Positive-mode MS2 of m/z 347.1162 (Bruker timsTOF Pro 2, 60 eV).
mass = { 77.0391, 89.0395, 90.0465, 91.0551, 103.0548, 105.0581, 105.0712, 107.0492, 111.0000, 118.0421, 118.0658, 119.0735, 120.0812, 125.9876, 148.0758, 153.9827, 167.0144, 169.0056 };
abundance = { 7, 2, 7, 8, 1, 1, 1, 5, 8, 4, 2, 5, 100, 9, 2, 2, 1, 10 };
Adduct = [M+H]+
Formula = C18H19ClN2O3
Smiles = CNC(=O)c1ccc(CN(C)C(=O)c2ccc(Cl)cc2OC)cc1
Name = 4-chloro-2-methoxy-N-methyl-N-{[4-(methylcarbamoyl)phenyl]methyl}benzamide
